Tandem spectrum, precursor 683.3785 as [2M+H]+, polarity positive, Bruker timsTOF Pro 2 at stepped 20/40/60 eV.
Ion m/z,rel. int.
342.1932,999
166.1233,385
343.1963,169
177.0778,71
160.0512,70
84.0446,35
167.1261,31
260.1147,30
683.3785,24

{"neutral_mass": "341.1852", "formula": "C18H23N5O2", "precursor_ion": "C36H47N10O4+", "fragments": "342.1932 C18H24N5O2+; 177.0778 C8H9N4O+; 166.1233 C10H16NO+", "smiles": "c1cc2c(cc1C(=O)NC1CC(=O)N(C3CCCCC3)C1)nnn2C"}
